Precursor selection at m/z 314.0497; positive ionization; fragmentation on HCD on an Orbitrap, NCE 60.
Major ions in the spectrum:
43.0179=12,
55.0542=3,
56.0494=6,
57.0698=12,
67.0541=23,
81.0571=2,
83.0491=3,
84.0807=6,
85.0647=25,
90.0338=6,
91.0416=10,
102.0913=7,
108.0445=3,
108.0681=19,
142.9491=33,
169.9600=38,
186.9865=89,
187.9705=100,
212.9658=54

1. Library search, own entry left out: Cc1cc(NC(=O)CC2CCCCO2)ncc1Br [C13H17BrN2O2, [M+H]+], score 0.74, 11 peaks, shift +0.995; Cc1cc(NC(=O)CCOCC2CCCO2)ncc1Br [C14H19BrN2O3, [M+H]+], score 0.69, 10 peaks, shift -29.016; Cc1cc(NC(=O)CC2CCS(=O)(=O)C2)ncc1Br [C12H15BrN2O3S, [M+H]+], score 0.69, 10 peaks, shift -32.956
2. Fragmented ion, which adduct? [M+H]+
3. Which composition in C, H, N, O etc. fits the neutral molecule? C12H16BrN3O2
4. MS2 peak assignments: 212.9658 C7H6BrN2O+, 186.9865 C6H8BrN2+, 169.9600 C6H5BrN+
5. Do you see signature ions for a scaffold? 57.0698 = butyl cation
6. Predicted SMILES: Cc1nc(NC(=O)NCC2CCCO2)ccc1Br
